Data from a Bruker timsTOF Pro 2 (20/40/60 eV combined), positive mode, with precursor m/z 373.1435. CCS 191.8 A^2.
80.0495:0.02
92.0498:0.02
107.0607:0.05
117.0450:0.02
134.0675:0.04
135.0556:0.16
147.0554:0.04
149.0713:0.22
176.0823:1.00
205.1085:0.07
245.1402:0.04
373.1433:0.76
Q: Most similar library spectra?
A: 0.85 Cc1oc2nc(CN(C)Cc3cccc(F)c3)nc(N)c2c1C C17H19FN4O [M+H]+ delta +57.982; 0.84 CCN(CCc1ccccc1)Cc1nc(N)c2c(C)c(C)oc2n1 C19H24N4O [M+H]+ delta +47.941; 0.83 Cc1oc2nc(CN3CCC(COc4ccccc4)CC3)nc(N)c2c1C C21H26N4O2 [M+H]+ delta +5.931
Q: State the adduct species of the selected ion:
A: [M+H]+
Q: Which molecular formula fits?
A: C19H21ClN4O2
Q: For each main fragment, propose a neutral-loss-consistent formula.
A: 245.1402 C13H17N4O+, 205.1085 C10H13N4O+, 176.0823 C9H10N3O+, 149.0713 C8H9N2O+, 147.0554 C8H7N2O+
Q: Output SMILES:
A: Cc1oc2nc(CN3CCC(Oc4cccc(Cl)c4)C3)nc(N)c2c1C
